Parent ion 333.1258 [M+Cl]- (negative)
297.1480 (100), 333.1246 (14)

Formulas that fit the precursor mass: C19H22O3 (-1.7 ppm), C13H23N4O2P (+1.8 ppm), C14H22F4O2 (+2.7 ppm), C12H19FN6O2 (+3.5 ppm), C12H22N6OS (-4.0 ppm); 14 CHNOPSFCl formulas within 5 ppm
What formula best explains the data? C19H22O3
To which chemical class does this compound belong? Phenylpropanoids and polyketides > Diarylheptanoids > Linear diarylheptanoids
What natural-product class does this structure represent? Shikimates and Phenylpropanoids; Diarylheptanoids
Common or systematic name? Acerogenin G
2D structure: O=C(CCCCc1ccc(O)cc1)CCc1ccc(O)cc1
It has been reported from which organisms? Parthenocissus tricuspidata, Curcuma kwangsiensis and others
Instrument: Orbitrap ID-X
Which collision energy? 15% (normalized)
